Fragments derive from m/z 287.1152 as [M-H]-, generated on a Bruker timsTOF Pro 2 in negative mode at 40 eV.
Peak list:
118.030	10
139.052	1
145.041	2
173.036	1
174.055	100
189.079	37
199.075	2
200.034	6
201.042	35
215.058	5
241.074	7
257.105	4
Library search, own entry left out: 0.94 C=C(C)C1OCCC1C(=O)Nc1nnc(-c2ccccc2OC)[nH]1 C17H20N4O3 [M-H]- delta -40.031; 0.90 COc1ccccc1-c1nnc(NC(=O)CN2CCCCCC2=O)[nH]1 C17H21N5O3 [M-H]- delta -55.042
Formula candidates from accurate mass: C14H16N4O3 (+0.8 ppm), C7H22ClN6O2P (-1.9 ppm), C7H21FN6OS2 (+7.8 ppm), C12H15F3N4O (+9.3 ppm), C10H22ClFN2O4 (-9.5 ppm); 28 CHNOPSFCl formulas within 10 ppm
Molecular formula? C14H16N4O3
SMILES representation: COc1ccccc1-c1nnc(NC(=O)C2CCOC2)[nH]1
